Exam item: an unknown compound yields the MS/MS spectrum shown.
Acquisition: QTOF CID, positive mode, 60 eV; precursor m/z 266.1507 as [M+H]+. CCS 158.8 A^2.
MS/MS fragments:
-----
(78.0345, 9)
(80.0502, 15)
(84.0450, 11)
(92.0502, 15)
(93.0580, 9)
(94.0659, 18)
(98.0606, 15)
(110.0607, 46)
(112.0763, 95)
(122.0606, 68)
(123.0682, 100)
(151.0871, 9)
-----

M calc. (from [M+H]+): 266.1507 - 1.0073 = 265.1434 Da
Accurate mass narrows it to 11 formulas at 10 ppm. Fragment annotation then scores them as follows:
C10H20FN3O4 -1.4 ppm, 30%
C13H19N3O3 +2.9 ppm, 100%
C11H24NO4P -3.3 ppm, 30%
C8H20ClN7O +6.2 ppm, 30%
C7H20N7O2P +6.8 ppm, 78%
C13H19N3O3 was retained as the molecular formula: +2.9 ppm, RDBE 6, best fragment agreement.
Explaining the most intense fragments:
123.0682 C7H9NO+, loss of C6H11N2O2
122.0606 C7H8NO+, loss of C6H12N2O2
112.0763 C6H10NO+, loss of C7H10N2O2
110.0607 C6H8NO+, loss of C7H12N2O2
98.0606 C5H8NO+, loss of C8H12N2O2
94.0659 C6H8N+, loss of C7H12N2O3
80.0502 C5H6N+, loss of C8H14N2O3
Parts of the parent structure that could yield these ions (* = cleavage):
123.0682 *Cc1cc(OC)ccn1
122.0606 *Cc1cc(OC)ccn1
112.0763 *CN1CCC(*)(O)CC1
110.0607 *c1cc(OC)ccn1
Structure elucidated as COc1ccnc(CN2CCC(O)(C(N)=O)CC2)c1; its formula is C13H19N3O3.
